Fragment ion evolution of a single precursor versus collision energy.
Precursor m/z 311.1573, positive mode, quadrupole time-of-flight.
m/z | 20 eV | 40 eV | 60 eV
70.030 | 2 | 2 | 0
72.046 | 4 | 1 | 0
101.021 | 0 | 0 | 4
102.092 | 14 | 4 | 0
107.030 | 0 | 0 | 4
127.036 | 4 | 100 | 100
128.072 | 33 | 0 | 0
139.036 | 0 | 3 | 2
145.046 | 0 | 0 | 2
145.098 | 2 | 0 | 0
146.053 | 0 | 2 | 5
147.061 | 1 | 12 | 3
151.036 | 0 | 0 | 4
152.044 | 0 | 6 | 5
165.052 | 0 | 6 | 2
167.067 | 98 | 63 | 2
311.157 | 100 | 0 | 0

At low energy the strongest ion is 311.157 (C16H21F2N2O2+), but at high energy 127.036 (C7H5F2+) outgrows it.
adduct	[M+H]+
formula	C16H20F2N2O2
smiles	C1CN(C(=O)NC(c2cc(F)ccc2F)C2CC2)C(C)CO1
